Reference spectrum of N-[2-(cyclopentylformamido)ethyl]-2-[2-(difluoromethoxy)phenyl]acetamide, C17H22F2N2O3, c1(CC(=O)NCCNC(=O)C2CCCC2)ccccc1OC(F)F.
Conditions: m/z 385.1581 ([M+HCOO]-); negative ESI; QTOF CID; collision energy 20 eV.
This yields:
strong (>30%): 289.155 339.152
medium (5-30%): 181.098 271.145 299.140
weak (<5%): 385.158
CCS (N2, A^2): 188.1
